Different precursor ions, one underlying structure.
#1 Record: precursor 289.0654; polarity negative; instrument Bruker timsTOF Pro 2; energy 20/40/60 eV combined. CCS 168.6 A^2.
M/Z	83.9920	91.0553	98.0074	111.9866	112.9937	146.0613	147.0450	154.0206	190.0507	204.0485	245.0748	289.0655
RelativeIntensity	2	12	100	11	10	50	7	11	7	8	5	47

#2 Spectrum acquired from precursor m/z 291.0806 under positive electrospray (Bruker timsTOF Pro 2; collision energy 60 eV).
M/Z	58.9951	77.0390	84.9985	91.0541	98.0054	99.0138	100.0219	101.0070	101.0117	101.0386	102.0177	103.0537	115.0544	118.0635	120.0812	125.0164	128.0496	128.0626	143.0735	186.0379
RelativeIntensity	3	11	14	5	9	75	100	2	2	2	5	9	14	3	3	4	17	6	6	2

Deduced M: 290.0727 from 289.0654 as [M-H]-, 290.0733 from 291.0806 as [M+H]+.
Which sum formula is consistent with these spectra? C14H14N2O3S. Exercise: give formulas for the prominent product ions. from the [M+H]+ precursor, 128.0496 C9H6N+; 115.0544 C9H7+; 100.0219 C4H6NS+; 99.0138 C4H5NS+; 84.9985 C3H3NS+. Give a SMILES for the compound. Cc1ncc(C(=O)NC(Cc2ccccc2)C(=O)O)s1.
